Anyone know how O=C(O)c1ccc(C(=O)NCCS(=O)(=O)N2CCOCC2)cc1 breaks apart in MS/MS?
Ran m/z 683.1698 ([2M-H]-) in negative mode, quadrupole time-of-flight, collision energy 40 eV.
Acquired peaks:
dominant (30-100%): m/z 341.0811 [C14H17N2O6S-]
intermediate (5-30%): m/z 120.0451 [C7H6NO-]
minor (0-5%): m/z 150.0229 [C4H8NO3S-] / 212.0380 [C9H10NO3S-]
CCS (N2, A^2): 257.3
